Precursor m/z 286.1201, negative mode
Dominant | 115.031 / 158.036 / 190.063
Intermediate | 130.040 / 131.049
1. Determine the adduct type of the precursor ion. [M-H]-
2. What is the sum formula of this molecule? C15H17N3O3
3. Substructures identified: ester; amide; methoxy; benzene ring; imidazole
4. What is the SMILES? COC(=O)c1cccc2[nH]c(NC(=O)C3CC(C)C3)nc12
5. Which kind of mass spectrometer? Bruker timsTOF Pro 2
6. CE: 40 eV
7. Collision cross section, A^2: 167.4
